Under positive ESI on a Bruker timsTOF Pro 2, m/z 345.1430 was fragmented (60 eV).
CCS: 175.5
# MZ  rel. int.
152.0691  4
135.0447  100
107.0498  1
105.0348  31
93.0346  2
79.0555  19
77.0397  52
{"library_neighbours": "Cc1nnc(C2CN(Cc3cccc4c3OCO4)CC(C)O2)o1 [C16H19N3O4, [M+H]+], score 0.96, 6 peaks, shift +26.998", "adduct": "[M+H]+", "neutral_mass": "344.1348", "formula": "C16H19F3N2O3", "fragments": "152.0691 C6H9F3N+", "smiles": "CC(=O)N1CC(NCc2cccc3c2OCO3)CCC1C(F)(F)F"}
